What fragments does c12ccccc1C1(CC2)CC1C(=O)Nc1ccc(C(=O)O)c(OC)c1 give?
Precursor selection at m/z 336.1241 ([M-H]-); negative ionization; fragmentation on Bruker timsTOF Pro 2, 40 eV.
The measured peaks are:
107.0366 = 100
122.0606 = 56
166.0528 = 40
CCS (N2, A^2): 206.3
